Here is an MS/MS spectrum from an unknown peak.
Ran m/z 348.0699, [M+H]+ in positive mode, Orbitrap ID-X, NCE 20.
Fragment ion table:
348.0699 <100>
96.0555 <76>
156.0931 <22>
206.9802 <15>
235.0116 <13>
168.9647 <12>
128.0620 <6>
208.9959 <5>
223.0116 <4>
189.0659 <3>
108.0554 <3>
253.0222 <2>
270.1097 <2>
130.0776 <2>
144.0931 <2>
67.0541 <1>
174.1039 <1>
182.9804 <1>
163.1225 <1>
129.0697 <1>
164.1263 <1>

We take [M+H]+, so the intact neutral weighs 348.0699 - 1.0073 = 347.0626 Da.
The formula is C16H18BrN3O (-2.0 ppm, RDBE 9).
Assigned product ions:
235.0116 C12H12Br+, loss of C4H7N3O
223.0116 C11H12Br+, loss of C5H7N3O
208.9959 C10H10Br+, loss of C6H9N3O
206.9802 C10H8Br+, loss of C6H11N3O
168.9647 C7H6Br+, loss of C9H13N3O
156.0931 C12H12+, loss of C4H7BrN3O
96.0555 C4H6N3+, loss of C12H13BrO
For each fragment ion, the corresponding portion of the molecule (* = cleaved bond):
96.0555 *Nc1ncccn1
All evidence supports C16H18BrN3O with the connectivity Brc1cccc(C2(CNc3ncccn3)CCOCC2)c1.
Remember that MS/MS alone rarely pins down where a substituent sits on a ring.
